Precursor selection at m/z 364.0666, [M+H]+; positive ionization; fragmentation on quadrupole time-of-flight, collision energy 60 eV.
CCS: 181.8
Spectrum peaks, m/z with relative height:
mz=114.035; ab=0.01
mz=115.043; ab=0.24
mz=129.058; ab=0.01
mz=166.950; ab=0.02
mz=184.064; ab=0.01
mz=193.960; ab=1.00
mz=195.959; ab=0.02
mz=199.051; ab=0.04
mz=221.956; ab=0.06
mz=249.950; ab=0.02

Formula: C16H18BrN3O2
Name: 6-bromo-4-[3-(methylamino)piperidine-1-carbonyl]quinolin-2-ol
Smiles: CNC1CCCN(C(=O)c2cc(O)nc3ccc(Br)cc23)C1
